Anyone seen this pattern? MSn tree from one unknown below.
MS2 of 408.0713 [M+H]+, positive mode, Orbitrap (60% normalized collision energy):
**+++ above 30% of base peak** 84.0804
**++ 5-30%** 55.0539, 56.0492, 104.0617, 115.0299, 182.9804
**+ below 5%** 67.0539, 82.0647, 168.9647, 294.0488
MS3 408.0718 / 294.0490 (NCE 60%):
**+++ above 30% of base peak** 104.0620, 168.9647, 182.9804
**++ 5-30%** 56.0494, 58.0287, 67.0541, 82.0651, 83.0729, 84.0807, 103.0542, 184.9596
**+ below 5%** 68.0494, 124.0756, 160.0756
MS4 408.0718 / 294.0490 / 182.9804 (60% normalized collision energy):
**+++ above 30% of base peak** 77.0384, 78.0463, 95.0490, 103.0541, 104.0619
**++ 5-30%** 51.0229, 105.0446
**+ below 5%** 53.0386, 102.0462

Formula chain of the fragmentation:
C18H20BrFN3O2+, minus C4H3FN2O gives C14H17BrNO+, minus C6H9NO gives C8H8Br+
formula: C18H19BrFN3O2
smiles: O=C(CCc1ccccc1Br)N1CCC(Oc2ncc(F)cn2)CC1
